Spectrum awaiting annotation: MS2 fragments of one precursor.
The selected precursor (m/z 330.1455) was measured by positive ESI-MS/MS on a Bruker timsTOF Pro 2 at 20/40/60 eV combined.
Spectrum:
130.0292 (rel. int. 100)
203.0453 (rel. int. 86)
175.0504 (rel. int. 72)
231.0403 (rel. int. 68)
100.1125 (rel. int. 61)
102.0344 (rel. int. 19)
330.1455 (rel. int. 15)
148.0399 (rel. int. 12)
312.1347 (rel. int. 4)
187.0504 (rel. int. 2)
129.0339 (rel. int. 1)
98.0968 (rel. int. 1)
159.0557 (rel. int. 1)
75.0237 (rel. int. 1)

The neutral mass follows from [M+H]+ as 330.1455 - 1.0073 = 329.1382 Da.
Candidates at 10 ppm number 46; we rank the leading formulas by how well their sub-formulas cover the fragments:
C10H19N9O2S -0.1 ppm, 100%
C17H19N3O4 +2.0 ppm, 100%
C11H20N7O3P +5.2 ppm, 80%
C10H16FN9O3 +6.7 ppm, 80%
Candidate C17H19N3O4 preferred (+2.0 ppm, RDBE 10); candidates such as C10H19N9O2S achieve the same coverage only with more heteroatom kinds.
Annotated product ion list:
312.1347 C17H18N3O3+, loss of water (H2O)
231.0403 C11H7N2O4+, loss of C6H13N
203.0453 C10H7N2O3+, loss of C7H13NO
175.0504 C9H7N2O2+, loss of C8H13NO2
130.0292 C8H4NO+, loss of C9H16N2O3
100.1125 C6H14N+, loss of C11H6N2O4
Pieces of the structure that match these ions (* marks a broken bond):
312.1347 *C(=O)c1nn(CC(=O)N2CCCCCC2)c(=O)c2ccccc12
231.0403 *C(=O)Cn1nc(C(=O)O)c2ccccc2c1=O
203.0453 *Cn1nc(C(=O)O)c2ccccc2c1=O
175.0504 *C(=O)c1nn(*)c(=O)c2ccccc12
Name: 3-[2-(azepan-1-yl)-2-oxoethyl]-4-oxo-3,4-dihydrophthalazine-1-carboxylic acid; Formula: C17H19N3O4; SMILES: O=C(O)c1nn(CC(=O)N2CCCCCC2)c(=O)c2ccccc12
